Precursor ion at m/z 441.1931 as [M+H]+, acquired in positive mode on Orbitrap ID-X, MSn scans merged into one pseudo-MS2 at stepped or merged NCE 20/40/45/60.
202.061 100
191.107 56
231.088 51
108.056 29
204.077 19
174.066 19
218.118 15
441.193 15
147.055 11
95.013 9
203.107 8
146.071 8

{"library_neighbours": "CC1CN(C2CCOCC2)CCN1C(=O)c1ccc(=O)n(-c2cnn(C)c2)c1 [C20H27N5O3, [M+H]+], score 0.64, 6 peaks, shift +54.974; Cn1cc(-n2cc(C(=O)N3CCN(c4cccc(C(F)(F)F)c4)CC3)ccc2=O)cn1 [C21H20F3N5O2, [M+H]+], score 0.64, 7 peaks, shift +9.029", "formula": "C23H25FN4O4", "fragments": "231.088 C11H11N4O2+; 218.118 C13H16NO2+; 204.077 C10H10N3O2+; 203.107 C13H15O2+; 202.061 C10H8N3O2+; 191.107 C12H15O2+; 174.066 C9H8N3O+; 147.055 C8H7N2O+", "smiles": "COc1cc(OC)cc(C2(F)CCN(C(=O)c3ccc(=O)n(-c4cnn(C)c4)c3)CC2)c1"}
